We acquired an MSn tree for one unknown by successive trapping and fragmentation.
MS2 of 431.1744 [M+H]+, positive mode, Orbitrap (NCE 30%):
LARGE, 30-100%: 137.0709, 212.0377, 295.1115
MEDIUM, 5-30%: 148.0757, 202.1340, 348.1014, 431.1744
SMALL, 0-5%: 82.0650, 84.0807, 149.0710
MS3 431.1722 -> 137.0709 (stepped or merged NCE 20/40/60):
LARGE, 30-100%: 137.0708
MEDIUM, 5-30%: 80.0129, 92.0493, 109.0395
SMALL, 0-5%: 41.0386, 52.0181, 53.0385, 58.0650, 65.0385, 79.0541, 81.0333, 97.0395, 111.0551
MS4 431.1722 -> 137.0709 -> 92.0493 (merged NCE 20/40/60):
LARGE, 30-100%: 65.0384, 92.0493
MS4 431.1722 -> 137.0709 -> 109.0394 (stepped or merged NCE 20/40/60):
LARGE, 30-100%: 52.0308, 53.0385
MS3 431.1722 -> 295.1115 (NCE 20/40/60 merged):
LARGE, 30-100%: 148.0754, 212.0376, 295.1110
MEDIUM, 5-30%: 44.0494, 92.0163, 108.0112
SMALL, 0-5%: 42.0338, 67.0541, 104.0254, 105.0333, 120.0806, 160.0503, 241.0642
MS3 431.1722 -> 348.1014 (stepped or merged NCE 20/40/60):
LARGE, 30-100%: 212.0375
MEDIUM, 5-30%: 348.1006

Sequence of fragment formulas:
C21H27N4O4S+ -(C14H18N2O3S)-> C7H9N2O+ -(CH3NO)-> C6H6N+
C21H27N4O4S+ -(C14H18N2O3S)-> C7H9N2O+ -(C2H4)-> C5H5N2O+
C21H27N4O4S+ -(C7H8N2O)-> C14H19N2O3S+
C21H27N4O4S+ -(C5H9N)-> C16H18N3O4S+
Formula	C21H26N4O4S
Smiles	CN(C)S(=O)(=O)c1ccc(C(=O)N2CCC(n3nc(C4CC4)ccc3=O)CC2)cc1
